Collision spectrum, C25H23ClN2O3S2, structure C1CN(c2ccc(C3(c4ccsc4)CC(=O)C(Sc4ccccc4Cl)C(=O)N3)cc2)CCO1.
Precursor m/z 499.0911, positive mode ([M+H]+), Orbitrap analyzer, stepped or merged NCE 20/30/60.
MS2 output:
big peaks, > 30 %: 142.9718 [C6H4ClS+], 253.0560, 298.0901 [C17H16NO2S+], 482.0643 [C25H21ClNO3S2+]
mid-size peaks, 5–30 %: 138.9946, 190.0865, 210.9619 [C9H4ClO2S+], 311.0979
